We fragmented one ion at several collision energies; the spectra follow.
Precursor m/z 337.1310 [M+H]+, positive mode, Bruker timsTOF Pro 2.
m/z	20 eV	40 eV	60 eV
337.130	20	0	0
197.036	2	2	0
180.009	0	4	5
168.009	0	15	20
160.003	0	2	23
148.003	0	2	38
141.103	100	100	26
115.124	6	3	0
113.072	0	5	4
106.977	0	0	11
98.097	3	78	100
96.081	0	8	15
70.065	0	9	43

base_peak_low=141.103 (C7H13N2O+); base_peak_high=98.097 (C6H12N+)
Assigned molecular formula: C13H19F3N4OS. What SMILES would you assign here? CN1CCC(NC(=O)NCCc2nc(C(F)(F)F)cs2)CC1.
